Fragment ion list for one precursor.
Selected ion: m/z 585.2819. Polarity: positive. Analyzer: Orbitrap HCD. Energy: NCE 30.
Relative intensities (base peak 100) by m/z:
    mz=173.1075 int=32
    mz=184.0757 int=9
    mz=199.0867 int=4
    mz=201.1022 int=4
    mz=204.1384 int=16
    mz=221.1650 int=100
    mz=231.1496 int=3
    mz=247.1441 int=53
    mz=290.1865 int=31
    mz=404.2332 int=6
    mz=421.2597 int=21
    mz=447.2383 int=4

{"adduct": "[M+H]+", "formula": "C32H36N6O5", "smiles": "COc1ccc(C2(CNC(=O)C(C)(Cc3c[nH]c4ccccc34)NC(=O)Nc3ccc([N+](=O)[O-])cc3)CCCCC2)nc1"}
